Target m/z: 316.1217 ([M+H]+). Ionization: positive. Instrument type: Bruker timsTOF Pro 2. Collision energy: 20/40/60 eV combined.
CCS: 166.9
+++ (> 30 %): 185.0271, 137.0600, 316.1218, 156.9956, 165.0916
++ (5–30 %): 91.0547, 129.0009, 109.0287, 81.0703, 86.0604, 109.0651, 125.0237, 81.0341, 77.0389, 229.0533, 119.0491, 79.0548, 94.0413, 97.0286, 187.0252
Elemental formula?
C14H21NO5S
Annotation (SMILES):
CCOc1ccc(OCC)c(S(=O)(=O)N2CCOCC2)c1
Compound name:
4-(2,5-diethoxybenzenesulfonyl)morpholine
